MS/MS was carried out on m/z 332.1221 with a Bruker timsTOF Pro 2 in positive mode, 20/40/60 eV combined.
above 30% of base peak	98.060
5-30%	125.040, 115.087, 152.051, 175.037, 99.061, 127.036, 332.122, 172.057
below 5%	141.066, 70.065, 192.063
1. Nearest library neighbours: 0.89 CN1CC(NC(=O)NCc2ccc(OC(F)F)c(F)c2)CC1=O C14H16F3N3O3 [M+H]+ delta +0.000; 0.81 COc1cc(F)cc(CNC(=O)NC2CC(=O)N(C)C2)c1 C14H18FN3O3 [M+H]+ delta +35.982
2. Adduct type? [M+H]+
3. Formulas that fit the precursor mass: C14H16F3N3O3 (+1.4 ppm), C17H18FN3OS (-1.9 ppm), C16H17N3O5 (-6.0 ppm), C11H25NO6S2 (+7.5 ppm), C13H18FN3O6 (-9.5 ppm); 57 CHNOPSFCl formulas within 10 ppm
4. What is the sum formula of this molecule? C14H16F3N3O3
5. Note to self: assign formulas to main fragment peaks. 175.037 C8H6F3O+, 172.057 C8H8F2NO+, 141.066 C6H9N2O2+, 127.036 C7H5F2+, 125.040 C7H6FO+, 115.087 C5H11N2O+, 98.060 C5H8NO+, 70.065 C4H8N+
6. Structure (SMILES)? CN1CC(NC(=O)NCc2cc(F)ccc2OC(F)F)CC1=O
